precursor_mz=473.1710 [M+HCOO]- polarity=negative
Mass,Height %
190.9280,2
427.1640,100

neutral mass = 428.1728
candidate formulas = C21H25ClN6O2 (+0.1 ppm), C15H30Cl2F4N4O (-1.1 ppm), C18H31ClF2N2O3S (+3.7 ppm), C17H31F2N2O4PS (+4.1 ppm); 83 CHNOPSFCl formulas within 5 ppm
formula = C21H25ClN6O2
precursor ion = C22H26ClN6O4-
neutral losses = CH2O2 (formic acid from the adduct) to 427.1640
class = Amino acids, peptides, and analogues
smiles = NC1(C(=O)NC(CCO)c2ccc(Cl)cc2)CCN(c2ncnc3[nH]ccc23)CC1
name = capivasertib
instrument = Orbitrap ID-X
collision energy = NCE 15%
